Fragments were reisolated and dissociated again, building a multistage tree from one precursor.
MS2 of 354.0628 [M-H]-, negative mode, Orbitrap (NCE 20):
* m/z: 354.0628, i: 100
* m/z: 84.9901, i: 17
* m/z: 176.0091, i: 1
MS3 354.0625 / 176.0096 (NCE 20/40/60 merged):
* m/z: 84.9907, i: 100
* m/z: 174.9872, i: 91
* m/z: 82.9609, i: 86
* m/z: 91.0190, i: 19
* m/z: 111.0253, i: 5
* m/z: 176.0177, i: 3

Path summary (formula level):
C13H15F3NO5S-, minus C6H12NO3S gives C7H3F3O2-
Which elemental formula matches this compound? C13H16F3NO5S
Predicted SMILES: COCC1CCN(S(=O)(=O)c2c(O)cccc2OC(F)(F)F)C1
